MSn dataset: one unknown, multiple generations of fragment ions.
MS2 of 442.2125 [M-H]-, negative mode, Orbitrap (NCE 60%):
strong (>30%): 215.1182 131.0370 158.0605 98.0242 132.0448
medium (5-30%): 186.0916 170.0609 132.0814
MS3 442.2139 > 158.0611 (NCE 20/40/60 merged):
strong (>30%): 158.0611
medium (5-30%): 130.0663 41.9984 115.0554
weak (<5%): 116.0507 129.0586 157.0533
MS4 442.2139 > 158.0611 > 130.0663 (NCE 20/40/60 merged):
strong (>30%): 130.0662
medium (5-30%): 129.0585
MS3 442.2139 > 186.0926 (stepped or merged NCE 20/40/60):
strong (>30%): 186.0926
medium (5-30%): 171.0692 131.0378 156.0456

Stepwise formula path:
C27H28N3O3- -(C17H20N2O2)-> C10H8NO- -(CO)-> C9H8N-
C27H28N3O3- -(C15H16N2O2)-> C12H12NO-
{"formula": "C27H29N3O3", "smiles": "O=C1Nc2ccccc2C1C1CCN(C(=O)C2CC(=O)N(c3ccc4c(c3)CCC4)C2)CC1"}
